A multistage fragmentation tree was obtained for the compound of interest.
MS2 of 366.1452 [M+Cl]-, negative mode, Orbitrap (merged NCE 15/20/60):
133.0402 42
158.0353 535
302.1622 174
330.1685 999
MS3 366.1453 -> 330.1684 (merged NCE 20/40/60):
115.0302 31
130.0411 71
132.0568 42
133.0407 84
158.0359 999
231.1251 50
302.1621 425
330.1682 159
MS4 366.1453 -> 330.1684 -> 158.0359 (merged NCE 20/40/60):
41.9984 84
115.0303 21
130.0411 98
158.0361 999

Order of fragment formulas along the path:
C15H21ClN7O2- -(ClH)-> C15H20N7O2-
Composition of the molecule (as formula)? C15H21N7O2
Give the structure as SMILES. n1nncn1-c1ccc(NC(=O)N2CCN(CC(C)O)CC2)cc1
